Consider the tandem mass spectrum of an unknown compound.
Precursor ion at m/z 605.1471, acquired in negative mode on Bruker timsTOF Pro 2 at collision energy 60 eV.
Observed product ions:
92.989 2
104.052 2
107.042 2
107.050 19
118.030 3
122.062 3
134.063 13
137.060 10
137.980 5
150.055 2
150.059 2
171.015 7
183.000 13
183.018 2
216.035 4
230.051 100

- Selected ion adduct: [2M-H]-
- Assigned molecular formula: C12H17NO6S
- 2D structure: COc1cccc(OC)c1S(=O)(=O)N(C)CCC(=O)O
